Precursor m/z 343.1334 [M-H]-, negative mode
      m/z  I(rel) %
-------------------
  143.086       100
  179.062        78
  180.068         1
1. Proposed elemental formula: C18H21ClN4O
2. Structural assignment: O=C(NCc1nncn1C1CC1)C1(c2ccc(Cl)cc2)CCCC1
3. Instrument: Bruker timsTOF Pro 2
4. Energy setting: 40 eV
5. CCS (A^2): 179.7
